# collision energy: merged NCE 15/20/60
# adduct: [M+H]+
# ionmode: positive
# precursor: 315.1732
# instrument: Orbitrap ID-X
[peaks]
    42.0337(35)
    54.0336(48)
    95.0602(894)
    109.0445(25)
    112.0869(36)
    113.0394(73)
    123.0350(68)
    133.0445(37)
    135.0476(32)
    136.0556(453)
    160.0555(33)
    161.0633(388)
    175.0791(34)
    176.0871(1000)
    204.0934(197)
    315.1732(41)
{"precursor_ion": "C16H20FN6+", "fragments": "204.0934 C11H11FN3+; 112.0869 C5H10N3+; 95.0602 C5H7N2+; 54.0336 C3H4N+; 42.0337 C2H4N+", "formula": "C16H19FN6", "rdbe": "10", "smiles": "Cc1c(C(C)NCc2cnn(C)c2)nnn1-c1ccc(F)cc1"}
